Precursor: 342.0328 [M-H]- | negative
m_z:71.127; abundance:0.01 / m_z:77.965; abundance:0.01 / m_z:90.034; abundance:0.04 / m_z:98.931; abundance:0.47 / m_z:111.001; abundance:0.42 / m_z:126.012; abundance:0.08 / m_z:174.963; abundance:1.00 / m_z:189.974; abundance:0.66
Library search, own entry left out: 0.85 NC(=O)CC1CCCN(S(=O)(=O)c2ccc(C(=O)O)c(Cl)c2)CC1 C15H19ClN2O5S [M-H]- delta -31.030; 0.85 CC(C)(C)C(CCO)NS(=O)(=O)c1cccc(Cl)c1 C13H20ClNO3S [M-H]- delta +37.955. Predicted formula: C13H14ClN3O4S. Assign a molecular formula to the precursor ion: C13H13ClN3O4S-. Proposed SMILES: Cc1c(C(NS(=O)(=O)c2ccccc2Cl)C(=O)O)cnn1C. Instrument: Bruker timsTOF Pro 2. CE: 40 eV. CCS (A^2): 169.8.
